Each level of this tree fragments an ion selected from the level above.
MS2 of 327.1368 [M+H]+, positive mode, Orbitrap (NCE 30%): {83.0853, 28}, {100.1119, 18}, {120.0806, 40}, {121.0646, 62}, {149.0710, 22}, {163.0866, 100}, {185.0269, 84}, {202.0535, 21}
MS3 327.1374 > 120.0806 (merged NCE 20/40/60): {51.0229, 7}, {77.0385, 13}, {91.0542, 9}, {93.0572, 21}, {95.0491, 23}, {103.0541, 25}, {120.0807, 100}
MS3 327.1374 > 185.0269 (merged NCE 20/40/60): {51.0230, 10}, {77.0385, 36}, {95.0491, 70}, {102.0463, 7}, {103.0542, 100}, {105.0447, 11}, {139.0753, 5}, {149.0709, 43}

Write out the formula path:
C15H23N2O4S+ -(C7H14N2O)-> C8H9O3S+
formula: C15H22N2O4S
smiles: CC(O)c1ccc(S(=O)(=O)NC(=O)NC2CCCCC2)cc1
name: Hydroxyhexamide
